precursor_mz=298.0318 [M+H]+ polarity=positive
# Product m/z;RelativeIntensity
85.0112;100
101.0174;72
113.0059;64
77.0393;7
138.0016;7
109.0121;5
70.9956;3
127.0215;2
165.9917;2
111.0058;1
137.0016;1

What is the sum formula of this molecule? C11H11N3O3S2. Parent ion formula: C11H12N3O3S2+. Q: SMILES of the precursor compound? Cc1nnsc1C(=O)NC(CC(=O)O)c1cccs1. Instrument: Bruker timsTOF Pro 2. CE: 60 eV. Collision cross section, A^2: 165.6.
